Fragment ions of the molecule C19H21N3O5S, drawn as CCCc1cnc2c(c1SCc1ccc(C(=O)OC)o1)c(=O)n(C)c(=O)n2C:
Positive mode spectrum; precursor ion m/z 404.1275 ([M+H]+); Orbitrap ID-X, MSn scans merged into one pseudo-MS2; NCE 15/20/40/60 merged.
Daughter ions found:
**Abundant [>30%]** 111.044 [C6H7O2+] / 139.039 [C7H7O3+]
**Less abundant [5-30%]** 51.023 [C4H3+] / 68.026 [C4H4O+] / 79.018 [C5H3O+] / 83.049 [C5H7O+]
**Low abundance [<5%]** 50.015 [C4H2+] / 264.080 [C12H14N3O2S+] / 404.128 [C19H22N3O5S+]
